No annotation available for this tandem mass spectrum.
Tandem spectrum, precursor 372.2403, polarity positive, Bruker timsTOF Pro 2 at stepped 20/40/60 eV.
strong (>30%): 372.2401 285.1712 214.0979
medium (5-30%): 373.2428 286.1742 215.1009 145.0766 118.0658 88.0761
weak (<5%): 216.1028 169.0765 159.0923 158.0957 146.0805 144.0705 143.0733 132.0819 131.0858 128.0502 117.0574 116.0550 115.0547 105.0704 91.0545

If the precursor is [M+H]+, then M = 372.2403 - 1.0073 = 371.2330 Da.
Against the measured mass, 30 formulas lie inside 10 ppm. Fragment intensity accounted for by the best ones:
C20H29N5O2 +2.4 ppm, 84%
C12H33N7O4S +4.2 ppm, 65%
C18H28F3N5 +9.0 ppm, 77%
Best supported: C20H29N5O2, mass error +2.4 ppm, RDBE 9.
Interpretation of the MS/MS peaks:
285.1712 C16H21N4O+, loss of morpholine (C4H9NO)
214.0979 C12H12N3O+, loss of C8H18N2O
105.0704 C8H9+, loss of C12H21N5O2
91.0545 C7H7+, loss of C13H23N5O2
88.0761 C4H10NO+, loss of C16H20N4O
Fragment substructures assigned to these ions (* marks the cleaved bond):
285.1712 *C(C)(C)CNC(=O)c1nn(-c2ccc(C)cc2C)nc1C
214.0979 *C(=O)c1nn(-c2ccc(C)cc2C)nc1C
105.0704 *c1ccc(C)cc1C
88.0761 *N1CCOCC1
Conclusion: 2-(2,4-dimethylphenyl)-5-methyl-N-[2-methyl-2-(morpholin-4-yl)propyl]-2H-1,2,3-triazole-4-carboxamide, C20H29N5O2, c1cc(C)cc(C)c1-n1nc(C)c(C(=O)NCC(C)(C)N2CCOCC2)n1.
